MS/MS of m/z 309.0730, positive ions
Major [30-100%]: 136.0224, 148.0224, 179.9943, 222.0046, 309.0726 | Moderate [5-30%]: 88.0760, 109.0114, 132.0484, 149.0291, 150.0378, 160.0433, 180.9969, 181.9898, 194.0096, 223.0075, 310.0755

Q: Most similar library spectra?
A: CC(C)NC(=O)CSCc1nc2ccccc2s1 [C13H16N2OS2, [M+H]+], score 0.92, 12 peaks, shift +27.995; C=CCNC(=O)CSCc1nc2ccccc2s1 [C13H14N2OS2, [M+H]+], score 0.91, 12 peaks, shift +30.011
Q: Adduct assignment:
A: [M+H]+
Q: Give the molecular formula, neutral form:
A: C14H16N2O2S2
Q: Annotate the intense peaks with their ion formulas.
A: 222.0046 C10H8NOS2+; 179.9943 C8H6NS2+; 150.0378 C8H8NS+; 148.0224 C8H6NS+; 136.0224 C7H6NS+
Q: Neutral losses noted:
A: C4H9NO (morpholine) to 222.0046
Q: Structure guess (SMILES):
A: O=C(CSCc1nc2ccccc2s1)N1CCOCC1
Q: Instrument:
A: Bruker timsTOF Pro 2
Q: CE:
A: stepped 20/40/60 eV
Q: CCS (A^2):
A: 167.5
